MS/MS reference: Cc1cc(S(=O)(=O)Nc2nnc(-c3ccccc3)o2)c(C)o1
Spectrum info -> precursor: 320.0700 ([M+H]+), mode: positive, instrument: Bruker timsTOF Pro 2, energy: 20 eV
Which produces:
{"MZ": [95.0497, 110.0606, 111.0446, 153.0673, 159.0118, 162.0673, 171.0929, 238.0977, 256.1088, 320.0705], "y": [5, 4, 18, 6, 100, 4, 4, 2, 9, 45]}
